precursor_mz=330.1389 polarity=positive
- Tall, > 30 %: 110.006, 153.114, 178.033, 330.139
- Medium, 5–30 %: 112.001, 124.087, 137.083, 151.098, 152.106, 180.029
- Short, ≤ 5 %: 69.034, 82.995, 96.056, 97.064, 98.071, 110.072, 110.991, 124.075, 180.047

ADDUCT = [M+H]+
FORMULA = C16H19N5OS
FRAGMENTS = 178.033 C9H8NOS+, 153.114 C7H13N4+, 151.098 C7H11N4+, 137.083 C6H9N4+, 124.087 C6H10N3+
GROUPS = tertiary amine; thiophene
SMILES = CCc1nnc2n1CCN(Cc1nc(-c3ccsc3)oc1C)C2
INSTRUMENT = Bruker timsTOF Pro 2
COLLISION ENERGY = stepped 20/40/60 eV
CCS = 171.0
